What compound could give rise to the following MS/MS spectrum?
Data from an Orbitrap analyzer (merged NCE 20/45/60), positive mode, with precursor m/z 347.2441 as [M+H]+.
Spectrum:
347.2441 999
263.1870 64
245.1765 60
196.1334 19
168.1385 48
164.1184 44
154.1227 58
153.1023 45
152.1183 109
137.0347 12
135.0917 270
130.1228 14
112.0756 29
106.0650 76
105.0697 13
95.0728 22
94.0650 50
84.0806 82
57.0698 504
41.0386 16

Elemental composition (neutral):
C19H30N4O2
Structure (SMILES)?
C1(C(=O)NCc2cccc(N(C)C)n2)CCCN(C(=O)C(C)(C)C)C1
